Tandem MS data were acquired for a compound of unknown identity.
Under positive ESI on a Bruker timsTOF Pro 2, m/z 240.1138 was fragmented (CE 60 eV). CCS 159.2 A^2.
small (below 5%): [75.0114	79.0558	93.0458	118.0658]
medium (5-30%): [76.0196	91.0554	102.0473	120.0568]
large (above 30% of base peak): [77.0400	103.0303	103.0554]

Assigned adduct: [M+H]+. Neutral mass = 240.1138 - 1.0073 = 239.1065 Da.
Mass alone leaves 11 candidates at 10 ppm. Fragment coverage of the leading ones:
C11H14FN3O2 -2.0 ppm, 100%
C14H13N3O +2.8 ppm, 100%
C12H18NO2P -4.1 ppm, 77%
C13H18ClNO -4.9 ppm, 77%
C7H10FN9 +9.2 ppm, 100%
NOTE: C14H13N3O and C7H10FN9 tie on coverage -> reporting C14H13N3O (+2.8 ppm, RDBE 10)
Assigned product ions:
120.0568 C6H6N3+, loss of C8H8O
103.0554 C8H7+, loss of C6H7N3O
103.0303 C6H3N2+, loss of C8H11NO
102.0473 C8H6+, loss of C6H8N3O
91.0554 C7H7+, loss of C7H7N3O; benzyl/tropylium
77.0400 C6H5+, loss of C8H9N3O; phenyl
76.0196 C5H2N+, loss of C9H12N2O
Substructures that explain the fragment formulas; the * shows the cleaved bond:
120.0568 *Nc1ccc(C#N)cn1
103.0554 *CC(*)c1ccccc1
103.0303 *c1ccc(C#N)cn1
102.0473 *CC(*)c1ccccc1
This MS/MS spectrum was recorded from N#Cc1ccc(NC(CO)c2ccccc2)nc1, which has the formula C14H13N3O.
Similar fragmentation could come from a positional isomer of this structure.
